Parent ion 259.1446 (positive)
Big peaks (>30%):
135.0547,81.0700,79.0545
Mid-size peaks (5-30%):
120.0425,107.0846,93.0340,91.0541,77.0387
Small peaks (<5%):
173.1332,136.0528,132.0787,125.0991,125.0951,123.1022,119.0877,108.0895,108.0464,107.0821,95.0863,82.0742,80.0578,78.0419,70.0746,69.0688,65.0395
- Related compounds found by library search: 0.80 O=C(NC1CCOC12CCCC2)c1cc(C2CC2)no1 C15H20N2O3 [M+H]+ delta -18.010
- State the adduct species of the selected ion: [M+H]+
- Give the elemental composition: C15H18N2O2
- Putative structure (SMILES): Oc1ccc(-c2noc(CCC3CCCC3)n2)cc1
- Instrument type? Bruker timsTOF Pro 2
- CE: 40 eV
- CCS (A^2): 167.2
